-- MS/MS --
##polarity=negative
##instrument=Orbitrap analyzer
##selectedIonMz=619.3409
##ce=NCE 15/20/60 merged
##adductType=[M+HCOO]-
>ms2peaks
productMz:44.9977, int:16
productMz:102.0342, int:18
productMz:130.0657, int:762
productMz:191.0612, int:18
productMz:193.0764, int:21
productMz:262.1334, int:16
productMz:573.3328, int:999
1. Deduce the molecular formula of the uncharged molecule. C36H42N6O
2. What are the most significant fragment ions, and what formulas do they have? 573.3328 C36H41N6O-, 130.0657 C9H8N-
3. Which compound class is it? Benzenoids > Benzene and substituted derivatives > Biphenyls and derivatives
4. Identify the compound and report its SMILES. Cc1cn(CCN2CCN(c3ccccc3-c3cc(C#N)cc(C(=O)NCCCN4CCCC4)c3)CC2)c2ccccc12
